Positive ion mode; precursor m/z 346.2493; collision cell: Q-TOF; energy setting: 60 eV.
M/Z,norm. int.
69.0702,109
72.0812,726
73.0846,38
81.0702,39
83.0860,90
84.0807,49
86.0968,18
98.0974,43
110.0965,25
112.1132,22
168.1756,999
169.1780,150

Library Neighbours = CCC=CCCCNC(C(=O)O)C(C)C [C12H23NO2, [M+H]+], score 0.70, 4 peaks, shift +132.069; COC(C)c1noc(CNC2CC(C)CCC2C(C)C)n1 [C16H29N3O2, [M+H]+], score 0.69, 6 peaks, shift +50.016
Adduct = [M+H]+
Neutral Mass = 345.2416
Formula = C20H31N3O2
Fragments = 168.1756 C11H22N+; 98.0974 C6H12N+; 84.0807 C5H10N+; 83.0860 C6H11+; 81.0702 C6H9+; 72.0812 C4H10N+; 69.0702 C5H9+
Smiles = CNC(=O)c1cccc(NC(=O)C(C)N2CCCC(C(C)C)CC2)c1
